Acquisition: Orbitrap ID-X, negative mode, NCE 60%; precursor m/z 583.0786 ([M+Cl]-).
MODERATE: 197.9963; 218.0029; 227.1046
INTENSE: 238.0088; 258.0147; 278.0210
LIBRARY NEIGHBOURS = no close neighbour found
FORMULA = C23H16F8N4O3
SMILES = c1cc(NC(=O)Nc2cc(C(F)(C(F)(F)F)C(F)(F)F)ccc2F)ccc1Oc1ccnc(C(=O)NC)c1
NAME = APS6-45
